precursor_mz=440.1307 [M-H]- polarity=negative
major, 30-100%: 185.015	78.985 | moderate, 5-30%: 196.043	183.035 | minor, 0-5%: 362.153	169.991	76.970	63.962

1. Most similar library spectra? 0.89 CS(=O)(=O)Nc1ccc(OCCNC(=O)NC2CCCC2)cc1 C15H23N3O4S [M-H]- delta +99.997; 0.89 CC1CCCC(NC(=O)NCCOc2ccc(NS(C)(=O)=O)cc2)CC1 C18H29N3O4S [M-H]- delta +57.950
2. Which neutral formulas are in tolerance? C16H26Cl2F5N3O (+1.5 ppm), C19H27N3O5S2 (-2.8 ppm), C21H21FN5O3P (+3.1 ppm), C21H29FNO2PS2 (+4.2 ppm); 113 CHNOPSFCl formulas within 5 ppm
3. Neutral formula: C19H27N3O5S2
4. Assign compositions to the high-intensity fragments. 196.043 C9H10NO2S-; 185.015 C7H7NO3S-; 78.985 CH3O2S-
5. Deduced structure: CN(CCOc1ccc(NS(C)(=O)=O)cc1)CCc1ccc(NS(C)(=O)=O)cc1
6. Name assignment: Dofetilide
7. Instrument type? Orbitrap ID-X
8. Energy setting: NCE 45
